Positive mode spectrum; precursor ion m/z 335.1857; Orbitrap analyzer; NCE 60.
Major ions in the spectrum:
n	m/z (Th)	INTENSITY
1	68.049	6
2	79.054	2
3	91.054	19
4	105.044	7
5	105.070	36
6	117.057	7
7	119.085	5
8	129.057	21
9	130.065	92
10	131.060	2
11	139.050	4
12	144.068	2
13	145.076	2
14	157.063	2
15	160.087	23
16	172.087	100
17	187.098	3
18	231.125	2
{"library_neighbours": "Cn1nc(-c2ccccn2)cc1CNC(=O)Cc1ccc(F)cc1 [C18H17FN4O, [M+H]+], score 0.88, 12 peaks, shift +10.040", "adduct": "[M+H]+", "neutral_mass": "334.1794", "formula": "C20H22N4O", "smiles": "CCC(C(=O)NCc1cc(-c2ccccn2)nn1C)c1ccccc1"}
